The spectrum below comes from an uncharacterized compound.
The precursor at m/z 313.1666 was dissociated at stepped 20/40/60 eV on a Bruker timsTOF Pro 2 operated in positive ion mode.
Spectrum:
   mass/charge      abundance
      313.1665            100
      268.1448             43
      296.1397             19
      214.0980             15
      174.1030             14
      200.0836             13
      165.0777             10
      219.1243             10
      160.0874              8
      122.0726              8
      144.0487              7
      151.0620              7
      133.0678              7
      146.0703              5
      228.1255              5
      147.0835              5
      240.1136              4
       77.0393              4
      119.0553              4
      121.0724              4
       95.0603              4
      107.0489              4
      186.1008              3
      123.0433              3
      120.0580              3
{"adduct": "[M+H]+", "formula": "C17H20N4O2", "smiles": "NC(=O)c1cncc(N2CCCC(COc3ccccc3)C2)n1"}
